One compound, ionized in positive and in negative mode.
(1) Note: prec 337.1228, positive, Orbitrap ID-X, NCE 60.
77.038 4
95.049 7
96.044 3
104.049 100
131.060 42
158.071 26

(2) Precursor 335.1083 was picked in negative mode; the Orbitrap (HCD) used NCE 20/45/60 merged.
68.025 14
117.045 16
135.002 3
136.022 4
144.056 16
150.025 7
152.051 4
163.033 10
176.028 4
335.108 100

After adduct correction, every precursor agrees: 336.1155 from 337.1228 as [M+H]+; 336.1156 from 335.1083 as [M-H]-.
Q: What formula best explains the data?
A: C17H16N6S
Q: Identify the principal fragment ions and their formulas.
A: from the [M+H]+ precursor, 158.071 C9H8N3+; 104.049 C7H6N+; 77.038 C6H5+
Q: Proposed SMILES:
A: CCc1cc2c(NCc3ccc(-n4cncn4)cc3)ncnc2s1
